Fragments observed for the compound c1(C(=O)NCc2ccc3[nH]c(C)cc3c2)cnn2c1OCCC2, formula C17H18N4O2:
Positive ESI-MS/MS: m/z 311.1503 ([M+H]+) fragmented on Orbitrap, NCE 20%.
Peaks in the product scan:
168.0765;0.068 C7H10N3O2+, 151.0498;0.124 C7H7N2O2+, 144.0804;1.000 C10H10N+
